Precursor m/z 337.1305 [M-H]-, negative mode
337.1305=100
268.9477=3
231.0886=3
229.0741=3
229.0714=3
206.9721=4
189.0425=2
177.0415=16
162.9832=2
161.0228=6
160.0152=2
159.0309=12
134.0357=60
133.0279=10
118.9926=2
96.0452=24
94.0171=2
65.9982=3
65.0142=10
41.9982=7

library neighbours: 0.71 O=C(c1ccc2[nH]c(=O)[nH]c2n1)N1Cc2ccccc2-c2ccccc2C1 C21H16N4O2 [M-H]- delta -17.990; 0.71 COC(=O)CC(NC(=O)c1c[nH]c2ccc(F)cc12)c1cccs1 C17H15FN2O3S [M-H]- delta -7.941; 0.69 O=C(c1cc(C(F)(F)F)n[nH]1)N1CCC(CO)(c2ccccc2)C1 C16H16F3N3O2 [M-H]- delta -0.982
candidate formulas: C18H18N4O3 (-0.3 ppm), C11H18N10OS (-2.4 ppm), C11H15FN10O2 (+4.2 ppm); 27 CHNOPSFCl formulas within 5 ppm
formula: C18H18N4O3
precursor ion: C18H17N4O3-
groups: amide; alcohol; benzene ring; pyrazole; pyrimidine
smiles: O=C(NCC1(C(O)c2ccccc2)CC1)c1c[nH]n2c(=O)ccnc12
instrument: Orbitrap ID-X
collision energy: NCE 20/45/60 merged
